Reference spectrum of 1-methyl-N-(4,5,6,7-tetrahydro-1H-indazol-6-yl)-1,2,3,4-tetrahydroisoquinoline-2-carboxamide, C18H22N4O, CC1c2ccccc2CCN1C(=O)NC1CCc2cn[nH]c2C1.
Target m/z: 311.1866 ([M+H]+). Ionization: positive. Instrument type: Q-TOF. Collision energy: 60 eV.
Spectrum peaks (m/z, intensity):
<pre>
77.0395 [0.10] (C6H5+)
81.0454 [0.08] (C4H5N2+)
91.0551 [0.57] (C7H7+)
94.0661 [0.29] (C6H8N+)
105.0703 [0.12] (C8H9+)
115.0556 [0.09] (C9H7+)
116.0628 [0.17] (C9H8+)
119.0732 [0.07] (C8H9N+)
119.0862 [0.07] (C9H11+)
121.0767 [1.00] (C7H9N2+)
129.0704 [0.12] (C10H9+)
131.0863 [0.28] (C10H11+)
</pre>
Collision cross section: 178.0
